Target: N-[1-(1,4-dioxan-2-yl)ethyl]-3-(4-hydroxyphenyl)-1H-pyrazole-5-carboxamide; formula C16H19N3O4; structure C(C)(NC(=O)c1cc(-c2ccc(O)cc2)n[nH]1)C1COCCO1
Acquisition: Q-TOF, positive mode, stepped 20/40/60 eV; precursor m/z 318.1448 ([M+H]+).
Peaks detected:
- strong: 132.045; 187.051 [C10H7N2O2+]; 318.146 [C16H20N3O4+]
- medium: 115.076 [C6H11O2+]; 159.056 [C9H7N2O+]; 230.093 [C12H12N3O2+]; 256.109 [C14H14N3O2+]
- weak: 71.050 [C4H7O+]; 73.029 [C3H5O2+]; 77.039 [C6H5+]; 104.050; 186.067 [C10H8N3O+]; 204.078 [C10H10N3O2+]
